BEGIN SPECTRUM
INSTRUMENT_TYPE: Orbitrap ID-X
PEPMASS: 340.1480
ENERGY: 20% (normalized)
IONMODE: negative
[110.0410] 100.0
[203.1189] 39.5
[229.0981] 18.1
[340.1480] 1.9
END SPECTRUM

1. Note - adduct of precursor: [M-H]-
2. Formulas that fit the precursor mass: C18H25ClFNO2 (-1.5 ppm), C10H23N5O8 (+1.8 ppm), C19H20FN3O2 (+3.9 ppm), C14H26F2NO4P (-4.3 ppm); 23 CHNOPSFCl formulas within 5 ppm
3. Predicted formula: C19H20FN3O2
4. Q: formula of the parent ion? C19H19FN3O2-
5. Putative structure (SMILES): CCC(=O)N1CCc2ccc(NC(=O)Nc3ccccc3F)cc2C1
